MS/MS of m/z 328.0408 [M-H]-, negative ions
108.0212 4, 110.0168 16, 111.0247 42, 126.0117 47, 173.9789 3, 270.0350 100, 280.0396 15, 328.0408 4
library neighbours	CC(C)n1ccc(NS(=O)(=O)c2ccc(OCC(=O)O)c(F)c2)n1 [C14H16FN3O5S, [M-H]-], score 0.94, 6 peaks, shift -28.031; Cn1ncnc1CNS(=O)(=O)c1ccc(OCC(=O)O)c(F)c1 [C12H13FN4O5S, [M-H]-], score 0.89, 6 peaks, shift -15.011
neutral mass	329.0482
candidate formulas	C12H12FN3O5S (-0.3 ppm), C16H7N7S (-0.9 ppm), C9H16ClF4NO3S (+1.6 ppm), C13H8FN7OS (-4.3 ppm), C14H13ClFNO5 (+4.4 ppm); 44 CHNOPSFCl formulas within 5 ppm
formula	C12H12FN3O5S
smiles	Cn1ccc(NS(=O)(=O)c2ccc(OCC(=O)O)c(F)c2)n1
instrument	Orbitrap ID-X
collision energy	merged NCE 15/20/60
